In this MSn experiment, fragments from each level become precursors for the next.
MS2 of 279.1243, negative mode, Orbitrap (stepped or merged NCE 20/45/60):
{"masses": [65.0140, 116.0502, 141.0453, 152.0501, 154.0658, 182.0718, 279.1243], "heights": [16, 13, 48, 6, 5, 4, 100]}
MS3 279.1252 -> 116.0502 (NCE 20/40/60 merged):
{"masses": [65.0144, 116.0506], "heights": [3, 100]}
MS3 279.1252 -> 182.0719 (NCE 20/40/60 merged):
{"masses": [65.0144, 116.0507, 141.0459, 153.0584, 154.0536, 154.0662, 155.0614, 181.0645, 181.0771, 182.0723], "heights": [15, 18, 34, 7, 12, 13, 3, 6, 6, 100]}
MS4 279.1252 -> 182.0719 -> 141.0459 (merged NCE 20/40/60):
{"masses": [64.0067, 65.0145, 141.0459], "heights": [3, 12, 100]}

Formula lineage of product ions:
C16H15N4O- -(C8H9N3O)-> C8H6N-
C16H15N4O- -(C5H7NO)-> C11H8N3- -(C2H3N)-> C9H5N2-
Which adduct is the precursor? [M-H]-
Molecular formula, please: C16H16N4O
Can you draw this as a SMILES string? O=C(NCC1CC1)c1cc(-c2c[nH]c3ccccc23)n[nH]1
